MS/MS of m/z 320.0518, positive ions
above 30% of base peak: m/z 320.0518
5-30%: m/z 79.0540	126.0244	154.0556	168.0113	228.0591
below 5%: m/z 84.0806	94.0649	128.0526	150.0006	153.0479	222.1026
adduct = [M+H]+
candidate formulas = C11H17ClF3NS2 (+0.7 ppm), C14H13N3O2S2 (-1.2 ppm), C9H5F4N7O2 (+1.4 ppm), C11H11F2N3O4S (+2.2 ppm), C14H7F6NO (+4.2 ppm); 39 CHNOPSFCl formulas within 5 ppm
formula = C14H13N3O2S2
rdbe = 10
smiles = O=S1(=O)N=C(Nc2nc3c(s2)CCCC3)c2ccccc21
instrument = Orbitrap ID-X
collision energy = NCE 20/60 merged
